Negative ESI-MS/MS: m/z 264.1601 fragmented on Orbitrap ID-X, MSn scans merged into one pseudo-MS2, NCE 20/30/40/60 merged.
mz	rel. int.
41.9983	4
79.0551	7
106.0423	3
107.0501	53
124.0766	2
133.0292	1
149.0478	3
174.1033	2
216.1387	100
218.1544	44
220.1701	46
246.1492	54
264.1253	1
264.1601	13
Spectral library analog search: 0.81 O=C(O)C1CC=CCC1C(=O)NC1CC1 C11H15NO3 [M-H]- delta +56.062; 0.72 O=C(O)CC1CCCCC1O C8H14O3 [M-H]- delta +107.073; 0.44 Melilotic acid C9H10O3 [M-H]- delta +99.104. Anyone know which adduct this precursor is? [M-H]-. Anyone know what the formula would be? C15H23NO3. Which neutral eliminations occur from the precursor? H2O (water) to 246.1492, CO2 (carbon dioxide) to 220.1701, CH2O2 (formic acid (or H2O + CO)) to 218.1544. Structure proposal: CC1CCC(NC(=O)C2CC=CCC2C(=O)O)CC1.
